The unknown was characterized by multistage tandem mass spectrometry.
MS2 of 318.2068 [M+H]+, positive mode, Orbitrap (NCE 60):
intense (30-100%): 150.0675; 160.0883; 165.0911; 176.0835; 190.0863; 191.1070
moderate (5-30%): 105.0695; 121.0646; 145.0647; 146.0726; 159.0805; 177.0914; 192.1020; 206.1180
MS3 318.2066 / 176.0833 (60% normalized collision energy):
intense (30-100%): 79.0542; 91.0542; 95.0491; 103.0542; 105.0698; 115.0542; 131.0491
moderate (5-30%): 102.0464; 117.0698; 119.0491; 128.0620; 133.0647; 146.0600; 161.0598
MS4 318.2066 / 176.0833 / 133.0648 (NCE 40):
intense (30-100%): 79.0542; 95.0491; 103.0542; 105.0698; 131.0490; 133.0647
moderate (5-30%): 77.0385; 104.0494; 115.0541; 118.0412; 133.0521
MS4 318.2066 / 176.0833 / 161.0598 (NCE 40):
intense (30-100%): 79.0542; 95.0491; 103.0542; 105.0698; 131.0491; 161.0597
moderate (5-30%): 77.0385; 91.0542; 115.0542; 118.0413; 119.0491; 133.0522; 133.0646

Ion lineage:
C19H28NO3+, minus C8H16NO gives C11H12O2+, minus C2H3O gives C9H9O+
C19H28NO3+, minus C8H16NO gives C11H12O2+, minus CH3 gives C10H9O2+
FORMULA	C19H27NO3
NAME	Tetrabenazine
SMILES	COc1cc2c(cc1OC)C1CC(=O)C(CC(C)C)CN1CC2
